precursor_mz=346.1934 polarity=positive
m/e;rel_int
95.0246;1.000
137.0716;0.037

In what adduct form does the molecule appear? [M+H]+. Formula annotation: C19H24FN3O2. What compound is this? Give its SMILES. CC(C)n1cc(C(=O)N2CCC(O)(Cc3cccc(F)c3)CC2)cn1. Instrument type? Bruker timsTOF Pro 2. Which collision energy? 60 eV. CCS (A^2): 189.0.
